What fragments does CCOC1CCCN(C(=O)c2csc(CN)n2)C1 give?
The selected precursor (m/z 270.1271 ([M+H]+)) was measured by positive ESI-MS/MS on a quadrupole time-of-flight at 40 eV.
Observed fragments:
80.0496 , 3
82.0655 , 4
83.9905 , 6
84.0813 , 3
98.0068 , 9
110.0604 , 3
111.9855 , 100
126.0017 , 22
141.0124 , 54
143.0084 , 3
207.0588 , 6
